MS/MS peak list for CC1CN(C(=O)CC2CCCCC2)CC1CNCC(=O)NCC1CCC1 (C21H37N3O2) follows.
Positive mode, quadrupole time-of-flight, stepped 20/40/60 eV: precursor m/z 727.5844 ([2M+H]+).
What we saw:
208.1701|7 / 240.2081|11 / 251.2117|3 / 279.2077|2 / 364.2956|100
Ion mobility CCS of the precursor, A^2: 284.7
